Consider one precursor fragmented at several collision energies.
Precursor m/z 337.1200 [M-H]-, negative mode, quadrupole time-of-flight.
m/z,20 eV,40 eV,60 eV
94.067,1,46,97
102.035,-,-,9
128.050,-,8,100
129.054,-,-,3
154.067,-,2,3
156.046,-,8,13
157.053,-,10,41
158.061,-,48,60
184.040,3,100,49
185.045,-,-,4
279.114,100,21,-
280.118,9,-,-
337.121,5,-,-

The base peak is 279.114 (C17H15N2O2-) when the collision energy is low and 128.050 (C9H6N-) when it is high.
1. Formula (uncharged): C19H18N2O4
2. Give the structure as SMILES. Cc1cc(C(=O)Nc2ccc(OCC(=O)O)c3ccccc23)c(C)[nH]1
